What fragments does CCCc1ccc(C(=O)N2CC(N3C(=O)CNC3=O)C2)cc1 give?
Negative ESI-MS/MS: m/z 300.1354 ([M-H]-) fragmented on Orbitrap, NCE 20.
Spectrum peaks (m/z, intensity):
300.135 = 100
162.092 = 26
125.035 = 21
99.019 = 16
137.035 = 7
41.998 = 5
97.004 = 5
